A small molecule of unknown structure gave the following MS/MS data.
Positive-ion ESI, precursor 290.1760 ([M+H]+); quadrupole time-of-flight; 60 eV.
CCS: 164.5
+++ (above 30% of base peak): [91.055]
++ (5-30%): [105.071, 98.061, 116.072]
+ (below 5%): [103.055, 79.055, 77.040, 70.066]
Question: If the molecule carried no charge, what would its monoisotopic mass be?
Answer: 289.1678
Question: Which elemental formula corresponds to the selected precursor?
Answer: C17H24NO3+
Question: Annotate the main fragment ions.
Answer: 116.072 C5H10NO2+; 105.071 C8H9+; 103.055 C8H7+; 98.061 C5H8NO+; 91.055 C7H7+
Question: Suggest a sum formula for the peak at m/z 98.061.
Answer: C5H8NO+
Question: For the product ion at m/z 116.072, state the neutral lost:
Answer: C12H14O
Question: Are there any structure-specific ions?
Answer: 91.055 = benzyl/tropylium; 77.040 = phenyl
Question: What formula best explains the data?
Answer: C17H23NO3
Question: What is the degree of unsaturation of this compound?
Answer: 7
Question: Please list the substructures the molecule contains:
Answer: carboxylic acid; amide; benzene ring; pyrrolidine
Question: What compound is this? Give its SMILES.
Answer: OC(=O)C1CCN(C(=O)C(Cc2ccccc2)C(C)C)C1
